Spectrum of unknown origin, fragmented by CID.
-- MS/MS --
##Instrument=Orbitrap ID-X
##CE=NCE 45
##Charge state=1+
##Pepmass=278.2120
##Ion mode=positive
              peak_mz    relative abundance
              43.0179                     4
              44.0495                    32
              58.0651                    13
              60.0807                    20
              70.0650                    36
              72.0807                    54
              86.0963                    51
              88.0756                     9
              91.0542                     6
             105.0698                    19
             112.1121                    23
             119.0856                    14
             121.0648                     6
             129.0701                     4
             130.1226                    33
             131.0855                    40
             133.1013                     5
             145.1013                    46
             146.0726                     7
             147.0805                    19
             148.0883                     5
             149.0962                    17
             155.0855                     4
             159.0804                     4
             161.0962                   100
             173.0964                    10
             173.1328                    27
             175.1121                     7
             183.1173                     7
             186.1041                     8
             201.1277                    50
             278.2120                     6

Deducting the [M+H]+ adduct from the precursor gives 278.2120 - 1.0073 = 277.2047 Da.
Neutral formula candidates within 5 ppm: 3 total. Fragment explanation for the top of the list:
C10H27N7S -0.5 ppm, 34%
C17H27NO2 +2.0 ppm, 87%
C14H28FNO3 -2.2 ppm, 40%
C17H27NO2 explains the most fragment signal, so it is taken as the formula (+2.0 ppm, 5 rings plus double bonds).
Observed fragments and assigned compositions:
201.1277 C14H17O+, loss of C3H11NO
161.0962 C11H13O+, loss of C6H15NO
145.1013 C11H13+, loss of C6H15NO2
131.0855 C10H11+, loss of C7H17NO2
130.1226 C7H16NO+, loss of C10H12O
86.0963 C5H12N+, loss of C12H16O2
72.0807 C4H10N+, loss of C13H18O2
70.0650 C4H8N+, loss of C13H20O2
44.0495 C2H6N+, loss of C15H22O2
Possible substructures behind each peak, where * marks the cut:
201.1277 *C(C)C(*)COc1ccc(C)c2c1CCC2
161.0962 *COc1ccc(C)c2c1CCC2
131.0855 *c1ccc(C)c2c1CCC2
130.1226 *CC(O)C(C)NC(C)C
Compound: Zenidolol. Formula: C17H27NO2. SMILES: C(O)(COc1ccc(C)c2c1CCC2)C(C)NC(C)C.
Which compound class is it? Indanes
